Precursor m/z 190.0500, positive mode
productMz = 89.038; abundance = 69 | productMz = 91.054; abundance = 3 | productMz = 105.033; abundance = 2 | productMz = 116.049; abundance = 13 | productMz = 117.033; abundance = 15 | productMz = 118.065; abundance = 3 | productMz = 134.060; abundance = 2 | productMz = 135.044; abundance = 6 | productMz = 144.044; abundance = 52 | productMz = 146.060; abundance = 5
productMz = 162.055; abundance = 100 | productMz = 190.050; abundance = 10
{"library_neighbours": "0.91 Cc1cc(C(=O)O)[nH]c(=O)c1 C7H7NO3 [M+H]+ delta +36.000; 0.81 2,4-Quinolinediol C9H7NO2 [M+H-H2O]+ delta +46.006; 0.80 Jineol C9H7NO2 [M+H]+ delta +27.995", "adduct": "[M+H]+", "formula": "C10H7NO3", "fragments": "162.055 C9H8NO2+, 146.060 C9H8NO+, 144.044 C9H6NO+, 118.065 C8H8N+, 116.049 C8H6N+", "class": "Isoquinolines and derivatives", "smiles": "O=C(O)c1cc2ccccc2c(=O)[nH]1", "name": "1-oxo-1,2-dihydroisoquinoline-3-carboxylic acid", "instrument": "Orbitrap ID-X", "collision_energy": "45% (normalized)"}
